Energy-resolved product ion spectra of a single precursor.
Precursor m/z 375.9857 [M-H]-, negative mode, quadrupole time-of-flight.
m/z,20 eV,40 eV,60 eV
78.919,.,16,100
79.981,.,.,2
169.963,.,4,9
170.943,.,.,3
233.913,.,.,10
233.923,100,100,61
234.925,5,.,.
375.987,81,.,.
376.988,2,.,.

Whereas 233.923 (C6H5BrNO2S-) is the most intense fragment under gentle conditions, 78.919 (Br-) prevails under harsh ones.
formula: C13H16BrNO5S
name: 4-[(4-bromobenzenesulfonamido)methyl]oxane-4-carboxylic acid
smiles: O=C(O)C1(CNS(=O)(=O)c2ccc(Br)cc2)CCOCC1
